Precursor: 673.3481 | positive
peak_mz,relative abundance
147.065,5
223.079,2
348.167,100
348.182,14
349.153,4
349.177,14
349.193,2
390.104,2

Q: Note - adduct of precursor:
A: [2M+Na]+
Q: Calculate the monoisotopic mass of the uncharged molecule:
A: 325.1790
Q: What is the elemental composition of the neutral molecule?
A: C19H23N3O2
Q: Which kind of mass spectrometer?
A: Bruker timsTOF Pro 2
Q: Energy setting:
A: 60 eV
Q: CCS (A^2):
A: 243.5
